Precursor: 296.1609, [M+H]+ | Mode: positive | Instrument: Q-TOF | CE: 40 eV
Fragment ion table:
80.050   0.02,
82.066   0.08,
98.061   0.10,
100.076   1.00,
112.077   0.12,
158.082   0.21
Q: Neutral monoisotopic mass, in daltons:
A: 295.1532
Q: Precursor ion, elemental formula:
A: C14H22N3O4+
Q: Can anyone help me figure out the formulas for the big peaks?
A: 158.082 C7H12NO3+; 112.077 C6H10NO+; 100.076 C5H10NO+; 98.061 C5H8NO+; 82.066 C5H8N+
Q: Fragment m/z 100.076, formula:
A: C5H10NO+
Q: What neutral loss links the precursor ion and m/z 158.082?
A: C7H10N2O
Q: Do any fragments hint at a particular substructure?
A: 100.076 = methylene-morpholinium
Q: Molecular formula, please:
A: C14H21N3O4
Q: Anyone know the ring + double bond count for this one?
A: 6
Q: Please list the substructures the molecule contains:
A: amide, morpholine
Q: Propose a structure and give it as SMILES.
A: Cc1noc(C2C(C)OCCN2C(=O)COCC2CC2)n1
